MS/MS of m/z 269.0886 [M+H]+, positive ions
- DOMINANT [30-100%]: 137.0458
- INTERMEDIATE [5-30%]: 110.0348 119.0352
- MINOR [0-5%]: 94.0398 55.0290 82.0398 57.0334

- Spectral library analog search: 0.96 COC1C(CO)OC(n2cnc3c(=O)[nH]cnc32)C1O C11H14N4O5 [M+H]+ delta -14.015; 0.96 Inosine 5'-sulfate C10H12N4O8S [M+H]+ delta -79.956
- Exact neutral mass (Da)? 268.0808
- Candidate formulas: C16H10F2N2 (+0.4 ppm), C6H8F4N8 (+1.9 ppm), C10H12N4O5 (+2.1 ppm), C13H11F3N2O (-3.8 ppm), C8H17N2O6P (-4.1 ppm); 15 CHNOPSFCl formulas within 5 ppm
- Anyone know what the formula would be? C10H12N4O5
- Determine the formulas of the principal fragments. 137.0458 C5H5N4O+; 119.0352 C5H3N4+
- To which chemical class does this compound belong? Nucleosides, nucleotides, and analogues / Purine nucleosides
- What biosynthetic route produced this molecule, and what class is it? Carbohydrates > Nucleosides
- What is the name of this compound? inosine
- Compound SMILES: O=c1nc[nH]c2c1ncn2C1OC(CO)C(O)C1O
- Source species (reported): Homo sapiens, Fritillaria thunbergii, among others
- Instrument: Orbitrap ID-X
- Energy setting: stepped or merged NCE 15/20/60
